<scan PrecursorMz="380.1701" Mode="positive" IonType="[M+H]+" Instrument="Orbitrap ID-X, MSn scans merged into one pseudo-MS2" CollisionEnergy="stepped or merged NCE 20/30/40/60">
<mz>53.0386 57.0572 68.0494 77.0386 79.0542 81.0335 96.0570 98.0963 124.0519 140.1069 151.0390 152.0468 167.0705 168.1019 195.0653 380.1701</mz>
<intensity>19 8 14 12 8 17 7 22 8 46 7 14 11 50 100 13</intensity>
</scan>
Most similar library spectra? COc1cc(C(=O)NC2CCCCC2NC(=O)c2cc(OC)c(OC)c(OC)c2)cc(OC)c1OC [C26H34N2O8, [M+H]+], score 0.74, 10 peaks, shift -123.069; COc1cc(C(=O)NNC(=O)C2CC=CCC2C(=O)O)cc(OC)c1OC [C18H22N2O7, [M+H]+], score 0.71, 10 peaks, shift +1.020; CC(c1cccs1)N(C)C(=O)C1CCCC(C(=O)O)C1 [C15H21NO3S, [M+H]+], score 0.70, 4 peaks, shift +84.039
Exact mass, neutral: 379.1631
Empirical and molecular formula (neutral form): C19H25NO7
Are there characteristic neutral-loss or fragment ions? 77.0386 = phenyl
Report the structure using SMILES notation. COc1cc(C(=O)OC2(C(=O)O)CC3CCC(C2)N3C)cc(OC)c1OC
